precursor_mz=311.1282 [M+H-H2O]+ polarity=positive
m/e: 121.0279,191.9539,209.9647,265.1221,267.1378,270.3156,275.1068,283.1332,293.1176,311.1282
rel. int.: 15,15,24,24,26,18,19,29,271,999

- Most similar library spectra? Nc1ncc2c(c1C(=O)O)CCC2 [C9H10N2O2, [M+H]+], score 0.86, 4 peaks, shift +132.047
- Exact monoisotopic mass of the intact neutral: 328.1311
- Possible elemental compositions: C19H20O5 (+1.3 ppm), C20H24S2 (-1.4 ppm), C20H16N4O (-2.8 ppm), C14H21ClN4O3 (+3.9 ppm), C14H21ClF4N2 (-4.4 ppm); 25 CHNOPSFCl formulas within 5 ppm
- Best-fit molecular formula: C19H20O5
- Which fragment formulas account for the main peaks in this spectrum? 293.1176 C19H17O3+
- Which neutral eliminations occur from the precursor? H2O (water) to 293.1176
- Structure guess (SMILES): CC1CC(=O)C2=C(CCC3(O)C2C(=O)c2cccc(O)c2C3O)C1
- Which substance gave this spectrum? Panglimycin C
- Instrument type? Orbitrap ID-X
- CE: 20% (normalized)
